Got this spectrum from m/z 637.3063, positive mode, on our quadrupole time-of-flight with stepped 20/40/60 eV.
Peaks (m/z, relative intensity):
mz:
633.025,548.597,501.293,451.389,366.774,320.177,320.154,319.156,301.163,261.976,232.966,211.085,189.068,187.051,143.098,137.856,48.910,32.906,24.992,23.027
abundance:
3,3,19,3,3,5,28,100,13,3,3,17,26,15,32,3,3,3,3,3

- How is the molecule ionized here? [2M+H]+
- What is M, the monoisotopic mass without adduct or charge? 318.1492
- Composition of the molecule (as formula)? C16H19FN4O2
- What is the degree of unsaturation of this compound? 9
- Which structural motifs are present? amide; secondary amine; pyridine; pyrrolidine; pyrimidine
- SMILES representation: CNCC1CC(F)CN1C(=O)c1cnc2ccc(C)cn2c1=O
